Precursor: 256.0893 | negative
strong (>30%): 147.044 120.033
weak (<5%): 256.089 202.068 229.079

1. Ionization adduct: [M-H]-
2. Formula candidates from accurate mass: C14H12FN3O (+0.5 ppm), C10H21Cl2NO2 (+6.4 ppm), C13H17ClFNO (-6.6 ppm), C9H15N5O2S (+7.5 ppm); 20 CHNOPSFCl formulas within 10 ppm
3. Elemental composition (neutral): C14H12FN3O
4. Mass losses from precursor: CHN (hydrogen cyanide) to 229.079
5. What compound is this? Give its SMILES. C=C(C)c1nc(C#N)c(NCc2ccc(F)cc2)o1
6. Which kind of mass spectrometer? Bruker timsTOF Pro 2
7. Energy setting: 20 eV
8. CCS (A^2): 161.0
